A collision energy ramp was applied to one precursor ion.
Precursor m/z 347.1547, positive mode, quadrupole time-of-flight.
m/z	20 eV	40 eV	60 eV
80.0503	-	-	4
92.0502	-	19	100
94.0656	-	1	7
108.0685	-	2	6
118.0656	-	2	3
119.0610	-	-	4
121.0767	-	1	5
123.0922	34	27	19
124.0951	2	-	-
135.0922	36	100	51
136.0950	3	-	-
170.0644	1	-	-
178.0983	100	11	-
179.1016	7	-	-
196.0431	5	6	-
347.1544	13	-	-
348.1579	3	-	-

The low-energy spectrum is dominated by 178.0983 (C9H12N3O+), the high-energy spectrum by 92.0502 (C6H6N+).
Adduct: [M+H]+
Fragments: 178.0983 C9H12N3O+, 135.0922 C8H11N2+, 123.0922 C7H11N2+, 92.0502 C6H6N+
Formula: C17H22N4O2S
Smiles: c1(CNC(=O)N2CCOC(c3ccsc3)C2)cccnc1N(C)C
